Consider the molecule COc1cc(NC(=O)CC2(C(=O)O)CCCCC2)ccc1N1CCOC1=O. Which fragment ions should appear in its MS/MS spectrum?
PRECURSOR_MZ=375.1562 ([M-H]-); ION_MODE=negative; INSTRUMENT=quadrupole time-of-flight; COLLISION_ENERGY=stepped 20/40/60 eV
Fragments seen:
{"moz": [95.087, 103.030, 105.046, 107.062, 131.061, 133.042, 135.056, 146.049, 148.028, 148.064, 161.072, 167.072, 175.052, 192.053, 207.078, 257.130, 331.167, 357.147, 375.156],
 "intensity": [3, 2, 6, 7, 7, 16, 3, 7, 2, 10, 9, 50, 8, 4, 91, 10, 10, 19, 100],
 "ion": ["C7H11-", "", "C6H5N2-", "C6H7N2-", "C8H7N2-", "C7H5N2O-", "C7H7N2O-", "C8H6N2O-", "C7H4N2O2-", "C8H8N2O-", "C9H9N2O-", "C9H11O3-", "C9H7N2O2-", "", "C10H11N2O3-", "C15H17N2O2-", "C18H23N2O4-", "C19H21N2O5-", "C19H23N2O6-"]}
